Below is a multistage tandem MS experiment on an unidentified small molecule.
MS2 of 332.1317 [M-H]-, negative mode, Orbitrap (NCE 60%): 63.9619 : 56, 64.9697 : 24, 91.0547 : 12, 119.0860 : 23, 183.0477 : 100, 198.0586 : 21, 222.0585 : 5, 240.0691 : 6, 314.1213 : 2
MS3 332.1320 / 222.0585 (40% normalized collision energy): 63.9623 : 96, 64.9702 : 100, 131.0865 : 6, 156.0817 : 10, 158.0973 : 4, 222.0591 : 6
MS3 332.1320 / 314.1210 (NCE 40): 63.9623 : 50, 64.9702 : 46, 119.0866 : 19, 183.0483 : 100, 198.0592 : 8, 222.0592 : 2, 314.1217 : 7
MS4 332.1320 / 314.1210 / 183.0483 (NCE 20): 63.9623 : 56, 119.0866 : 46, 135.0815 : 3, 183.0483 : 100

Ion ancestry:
C18H22NO3S-, minus C7H10O gives C11H12NO2S-
C18H22NO3S-, minus H2O gives C18H20NO2S-, minus C9H9N gives C9H11O2S-
- State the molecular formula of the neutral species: C18H23NO3S
- What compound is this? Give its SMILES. Cc1cc(C)c(S(=O)(=O)NCC(O)Cc2ccccc2)cc1C
